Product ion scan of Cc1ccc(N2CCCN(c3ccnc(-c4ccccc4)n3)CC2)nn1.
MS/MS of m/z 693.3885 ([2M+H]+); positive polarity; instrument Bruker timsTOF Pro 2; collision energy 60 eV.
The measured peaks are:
major: 150.103 [C8H12N3+]; 347.199 [C20H23N6+] | moderate: 176.116 [C10H14N3+]; 210.102 [C13H12N3+] | minor: 212.121; 238.134 [C15H16N3+]
CCS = 249.1
